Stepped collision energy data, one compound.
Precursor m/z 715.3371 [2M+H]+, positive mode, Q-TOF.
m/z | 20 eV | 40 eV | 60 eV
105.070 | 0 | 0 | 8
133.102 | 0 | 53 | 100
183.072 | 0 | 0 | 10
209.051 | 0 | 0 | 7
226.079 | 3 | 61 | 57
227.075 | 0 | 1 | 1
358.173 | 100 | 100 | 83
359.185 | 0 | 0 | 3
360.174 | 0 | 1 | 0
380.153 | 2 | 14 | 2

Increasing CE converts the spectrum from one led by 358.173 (C20H22F2N3O+) to one led by 133.102 (C10H13+).
Composition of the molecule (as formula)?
C20H21F2N3O
What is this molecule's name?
2-(difluoromethyl)-N-[1-(4-ethylphenyl)ethyl]-1-methyl-1H-1,3-benzodiazole-5-carboxamide
Proposed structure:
CCc1ccc(C(C)NC(=O)c2ccc3c(c2)nc(C(F)F)n3C)cc1
